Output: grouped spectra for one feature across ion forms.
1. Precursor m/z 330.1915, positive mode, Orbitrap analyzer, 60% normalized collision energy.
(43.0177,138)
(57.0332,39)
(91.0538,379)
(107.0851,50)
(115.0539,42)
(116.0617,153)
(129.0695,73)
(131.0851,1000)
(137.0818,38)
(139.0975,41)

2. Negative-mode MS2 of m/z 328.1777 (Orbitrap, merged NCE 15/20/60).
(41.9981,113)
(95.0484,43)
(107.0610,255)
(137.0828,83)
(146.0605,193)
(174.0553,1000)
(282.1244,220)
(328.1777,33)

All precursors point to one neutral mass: 329.1842 from 330.1915 as [M+H]+; 329.1850 from 328.1777 as [M-H]-.
Q: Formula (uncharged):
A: C17H23N5O2
Q: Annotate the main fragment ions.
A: from the [M-H]- precursor, 174.0553 C10H8NO2-; 146.0605 C9H8NO-; 137.0828 C6H9N4-; 107.0610 C6H7N2-; 41.9981 CNO-
Q: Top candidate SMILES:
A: Cc1nc2n(n1)CCN(C(=O)NCc1ccc(C(C)(C)O)cc1)C2
